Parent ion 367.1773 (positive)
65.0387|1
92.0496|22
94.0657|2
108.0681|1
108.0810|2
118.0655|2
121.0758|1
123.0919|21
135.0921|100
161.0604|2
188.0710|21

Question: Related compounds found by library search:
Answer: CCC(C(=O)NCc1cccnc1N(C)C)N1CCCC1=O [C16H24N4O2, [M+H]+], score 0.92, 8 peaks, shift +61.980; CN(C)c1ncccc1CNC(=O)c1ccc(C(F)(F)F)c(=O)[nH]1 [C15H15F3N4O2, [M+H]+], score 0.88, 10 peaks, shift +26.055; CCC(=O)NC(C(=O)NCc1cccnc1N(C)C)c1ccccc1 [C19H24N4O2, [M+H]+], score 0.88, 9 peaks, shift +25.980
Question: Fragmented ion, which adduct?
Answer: [M+H]+
Question: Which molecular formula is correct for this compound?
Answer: C20H22N4O3
Question: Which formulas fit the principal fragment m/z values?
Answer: 188.0710 C11H10NO2+, 135.0921 C8H11N2+, 123.0919 C7H11N2+, 92.0496 C6H6N+
Question: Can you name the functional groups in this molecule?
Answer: amide; imide; benzene ring; pyridine
Question: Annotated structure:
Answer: c1(CNC(=O)C(C)N2C(=O)c3ccc(C)cc3C2=O)cccnc1N(C)C
Question: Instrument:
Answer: Bruker timsTOF Pro 2
Question: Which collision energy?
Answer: 40 eV
Question: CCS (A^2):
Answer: 188.5
